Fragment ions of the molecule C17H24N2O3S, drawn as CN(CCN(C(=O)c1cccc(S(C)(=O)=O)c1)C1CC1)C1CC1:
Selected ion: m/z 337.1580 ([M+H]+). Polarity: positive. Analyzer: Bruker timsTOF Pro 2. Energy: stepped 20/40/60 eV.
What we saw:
**Large (> 30 %)** 266.0852
**Medium (5–30 %)** 337.1589	183.0122	268.0827	187.0993	226.0537
**Small (≤ 5 %)** 188.1069	118.0654
